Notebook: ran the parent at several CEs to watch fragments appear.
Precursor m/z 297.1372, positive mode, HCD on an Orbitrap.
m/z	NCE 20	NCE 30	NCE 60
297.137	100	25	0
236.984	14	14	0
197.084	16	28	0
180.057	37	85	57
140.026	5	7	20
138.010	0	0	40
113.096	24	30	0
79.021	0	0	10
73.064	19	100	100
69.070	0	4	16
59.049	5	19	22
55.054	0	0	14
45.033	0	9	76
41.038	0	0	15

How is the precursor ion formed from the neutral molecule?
[M+H]+
Assign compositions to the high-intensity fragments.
197.084 C10H14ClN2+, 180.057 C10H11ClN+, 140.026 C7H7ClN+, 138.010 C7H5ClN+, 73.064 C4H9O+, 59.049 C3H7O+, 55.054 C4H7+, 45.033 C2H5O+
What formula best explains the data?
C15H21ClN2O2
What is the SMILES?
COCC(C)C(=O)NC1CCN(c2ccc(Cl)cc2)C1
